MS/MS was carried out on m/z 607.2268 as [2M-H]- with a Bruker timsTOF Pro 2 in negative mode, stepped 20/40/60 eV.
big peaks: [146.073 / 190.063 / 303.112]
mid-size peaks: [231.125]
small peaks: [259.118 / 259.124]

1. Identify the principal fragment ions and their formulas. 231.125 C12H15N4O-; 146.073 C8H8N3-
2. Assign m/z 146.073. C8H8N3-
3. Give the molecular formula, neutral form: C14H16N4O4
4. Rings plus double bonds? 9
5. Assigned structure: Cc1cc(C(=O)N2CCOCC2C(=O)O)c2cnn(C)c2n1
